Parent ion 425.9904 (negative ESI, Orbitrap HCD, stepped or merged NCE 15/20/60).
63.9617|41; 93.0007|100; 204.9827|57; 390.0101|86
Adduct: [M+Cl]-
Candidate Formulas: C14H10Cl2F3N5O (-1.2 ppm), C10H13F3N3O6PS (-1.2 ppm), C14H12ClF2N3O4S (+1.2 ppm); 102 CHNOPSFCl formulas within 5 ppm
Formula: C14H12ClF2N3O4S
Smiles: CCS(=O)(=O)c1ncc(Cl)c(C(=O)Nc2ccc(OC(F)F)cc2)n1
Name: 5-chloro-N-[4-(difluoromethoxy)phenyl]-2-(ethylsulfonyl)pyrimidine-4-carboxamide
